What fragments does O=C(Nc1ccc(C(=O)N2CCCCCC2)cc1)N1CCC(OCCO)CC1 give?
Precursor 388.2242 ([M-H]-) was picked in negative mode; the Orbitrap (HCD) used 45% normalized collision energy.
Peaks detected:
BIG PEAKS [above 30% of base peak]: 59.013, 217.135. MID-SIZE PEAKS [5-30%]: 41.998, 61.029, 92.050, 243.114, 388.227.
